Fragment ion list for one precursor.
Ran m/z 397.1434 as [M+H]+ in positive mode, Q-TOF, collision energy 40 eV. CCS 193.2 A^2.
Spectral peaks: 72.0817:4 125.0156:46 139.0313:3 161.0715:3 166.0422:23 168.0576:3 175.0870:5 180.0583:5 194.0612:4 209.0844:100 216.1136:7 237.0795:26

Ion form [M+H]+; neutral M computed as 397.1434 - 1.0073 = 396.1361.
159 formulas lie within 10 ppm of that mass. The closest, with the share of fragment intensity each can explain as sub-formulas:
C14H21ClN10S +0.3 ppm, 100%
C16H18F2N6O4 +0.9 ppm, 100%
C19H20N6O2S -1.8 ppm, 100%
C21H21ClN4O2 +2.1 ppm, 100%
C20H21N4O3P +2.5 ppm, 100%
Fragment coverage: C21H21ClN4O2 equals C14H21ClN10S. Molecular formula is C21H21ClN4O2 (+2.1 ppm, RDBE 13).
Product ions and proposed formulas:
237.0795 C12H14ClN2O+, loss of C9H8N2O
216.1136 C12H14N3O+, loss of C9H8ClNO
209.0844 C11H14ClN2+, loss of C10H8N2O2
180.0583 C10H11ClN+, loss of C11H11N3O2
175.0870 C10H11N2O+, loss of C11H11ClN2O
166.0422 C9H9ClN+, loss of C12H13N3O2
125.0156 C7H6Cl+, loss of C14H16N4O2; chlorobenzyl
Everything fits Cn1c(CN2CCN(Cc3ccc(Cl)cc3)C(=O)C2)nc2ccccc2c1=O, a C21H21ClN4O2 molecule.
